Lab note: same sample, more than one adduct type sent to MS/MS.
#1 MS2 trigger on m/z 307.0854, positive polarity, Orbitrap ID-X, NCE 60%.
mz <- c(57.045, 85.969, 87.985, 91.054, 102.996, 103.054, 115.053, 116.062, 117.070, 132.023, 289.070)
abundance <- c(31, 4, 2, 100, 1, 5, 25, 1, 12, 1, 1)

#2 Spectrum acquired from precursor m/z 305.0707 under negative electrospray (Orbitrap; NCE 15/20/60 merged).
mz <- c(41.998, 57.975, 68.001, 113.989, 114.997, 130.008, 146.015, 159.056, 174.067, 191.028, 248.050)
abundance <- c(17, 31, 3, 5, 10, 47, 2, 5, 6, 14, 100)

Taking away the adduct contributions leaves 306.0781 from 307.0854 as [M+H]+, 306.0780 from 305.0707 as [M-H]-.
Formula: C13H14N4O3S
Fragments: from the [M+H]+ precursor, 91.054 C7H7+, 85.969 C2NOS+, 57.045 C2H5N2+
Smiles: CNC(=O)NC(=O)CSc1nnc(Cc2ccccc2)o1
